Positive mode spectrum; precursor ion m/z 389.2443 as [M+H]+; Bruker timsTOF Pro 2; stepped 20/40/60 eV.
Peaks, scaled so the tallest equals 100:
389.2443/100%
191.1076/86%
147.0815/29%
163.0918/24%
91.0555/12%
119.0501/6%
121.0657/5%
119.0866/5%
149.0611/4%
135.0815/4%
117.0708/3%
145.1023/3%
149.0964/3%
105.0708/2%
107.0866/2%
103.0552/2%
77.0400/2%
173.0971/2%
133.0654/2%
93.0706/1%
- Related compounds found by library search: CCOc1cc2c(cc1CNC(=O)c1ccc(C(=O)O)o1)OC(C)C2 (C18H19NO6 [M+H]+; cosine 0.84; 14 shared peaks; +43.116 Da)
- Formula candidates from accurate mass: C14H34ClFN6O3 (+1.4 ppm), C22H32N2O4 (+2.1 ppm), C16H34F2N2O6 (-3.8 ppm), C12H31ClF2N10 (-5.0 ppm); 43 CHNOPSFCl formulas within 10 ppm
- Top-ranked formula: C22H32N2O4
- Formula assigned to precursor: C22H33N2O4+
- What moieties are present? amide; tertiary amine; benzene ring; piperidine; morpholine
- Please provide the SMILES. CCOc1cc2c(cc1CN1CCC(C(=O)N3CCOCC3)CC1)OC(C)C2
